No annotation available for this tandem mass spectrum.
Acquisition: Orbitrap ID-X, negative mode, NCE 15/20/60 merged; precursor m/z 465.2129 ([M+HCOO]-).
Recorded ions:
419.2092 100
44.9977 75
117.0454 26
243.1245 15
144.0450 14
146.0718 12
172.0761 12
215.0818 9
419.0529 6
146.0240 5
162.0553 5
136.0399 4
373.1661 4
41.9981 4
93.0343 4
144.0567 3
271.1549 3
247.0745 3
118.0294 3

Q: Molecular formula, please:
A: C24H28N4O3
Q: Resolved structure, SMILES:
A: CCOc1ccccc1C(=O)N1CCCC1C(=O)NCc1nc2ccccc2n1CC
